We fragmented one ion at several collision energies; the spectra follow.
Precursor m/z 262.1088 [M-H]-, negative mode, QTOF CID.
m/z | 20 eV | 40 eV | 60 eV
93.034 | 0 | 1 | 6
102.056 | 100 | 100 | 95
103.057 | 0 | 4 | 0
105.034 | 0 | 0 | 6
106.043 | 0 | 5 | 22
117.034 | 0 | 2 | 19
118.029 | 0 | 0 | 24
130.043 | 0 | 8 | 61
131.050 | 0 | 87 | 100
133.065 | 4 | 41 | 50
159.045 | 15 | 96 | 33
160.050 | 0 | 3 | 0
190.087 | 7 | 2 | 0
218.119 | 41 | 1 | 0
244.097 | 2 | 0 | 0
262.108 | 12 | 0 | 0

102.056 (C4H8NO2-) rules the low-energy spectrum, and 131.050 (C9H7O-) rules the high-energy one.
Molecular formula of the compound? C14H17NO4
SMILES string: CCN(CC(=O)O)C(=O)C1CCOc2ccccc21
